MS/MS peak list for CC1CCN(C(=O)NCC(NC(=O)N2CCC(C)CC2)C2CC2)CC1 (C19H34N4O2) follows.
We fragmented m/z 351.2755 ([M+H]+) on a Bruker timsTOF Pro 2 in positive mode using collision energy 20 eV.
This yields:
strong (>30%): 100.1125 126.0917 252.1714
medium (5-30%): 209.1655 351.2761
